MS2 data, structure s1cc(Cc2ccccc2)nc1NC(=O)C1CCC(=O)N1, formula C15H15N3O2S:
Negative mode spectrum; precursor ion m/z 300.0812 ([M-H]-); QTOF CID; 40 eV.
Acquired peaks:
{"peaks": {"152.047": 1000,"97.995": [978, "C3H2N2S-"],"189.050": [375, "C10H9N2S-"],"188.041": [313, "C10H8N2S-"],"146.019": 105,"124.041": 70,"300.082": [43, "C15H14N3O2S-"],"116.050": 41,"157.075": 36,"141.043": 30,"197.072": 24,"229.079": [22, "C13H13N2S-"],"182.014": [21, "C7H6N2O2S-"]}}
